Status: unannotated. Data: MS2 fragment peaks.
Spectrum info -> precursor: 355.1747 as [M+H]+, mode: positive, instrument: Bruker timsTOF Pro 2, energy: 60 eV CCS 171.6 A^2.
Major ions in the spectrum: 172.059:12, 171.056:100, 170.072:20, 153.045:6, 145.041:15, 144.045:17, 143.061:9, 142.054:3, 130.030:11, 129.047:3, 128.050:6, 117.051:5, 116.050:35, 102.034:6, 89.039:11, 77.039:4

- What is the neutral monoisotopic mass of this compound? 354.1667
- Which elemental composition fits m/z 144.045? C9H6NO+
- Do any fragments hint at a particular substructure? 77.039 = phenyl
- Proposed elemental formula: C17H21F3N4O
- Moieties: amide; tertiary amine; benzene ring; pyrazole; trifluoromethyl
- Write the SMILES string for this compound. CCN(CCN(C)CC(F)(F)F)C(=O)c1ccccc1-n1cccn1
